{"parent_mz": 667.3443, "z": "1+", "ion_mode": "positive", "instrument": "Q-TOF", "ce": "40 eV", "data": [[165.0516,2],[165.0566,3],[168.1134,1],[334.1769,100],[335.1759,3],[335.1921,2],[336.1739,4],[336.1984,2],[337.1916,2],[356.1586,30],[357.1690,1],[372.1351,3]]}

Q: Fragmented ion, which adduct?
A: [2M+H]+
Q: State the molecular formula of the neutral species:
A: C17H23N3O4
Q: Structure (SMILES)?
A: COc1cc(OC)cc(C(=O)N2CCCC(N3CCNC3=O)C2)c1
